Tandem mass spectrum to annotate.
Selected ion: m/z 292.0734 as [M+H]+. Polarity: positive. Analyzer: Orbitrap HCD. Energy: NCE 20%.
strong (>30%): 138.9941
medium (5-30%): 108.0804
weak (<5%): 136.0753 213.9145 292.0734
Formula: C15H14ClNO3
Smiles: Cc1cc(CC(=O)O)n(C)c1C(=O)c1ccc(Cl)cc1
Name: zomepirac
